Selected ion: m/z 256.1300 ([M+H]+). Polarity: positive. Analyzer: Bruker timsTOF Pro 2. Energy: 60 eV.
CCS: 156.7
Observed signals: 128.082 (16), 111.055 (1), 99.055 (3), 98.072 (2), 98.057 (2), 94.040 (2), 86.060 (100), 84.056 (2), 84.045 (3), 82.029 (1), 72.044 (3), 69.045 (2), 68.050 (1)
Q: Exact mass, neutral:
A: 255.1219
Q: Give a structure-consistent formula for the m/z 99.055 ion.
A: C4H7N2O+
Q: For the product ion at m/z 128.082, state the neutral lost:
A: C6H8O3
Q: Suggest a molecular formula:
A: C11H17N3O4
Q: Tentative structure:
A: CC(C)c1nc(C2CN(C(=O)CO)CCO2)no1
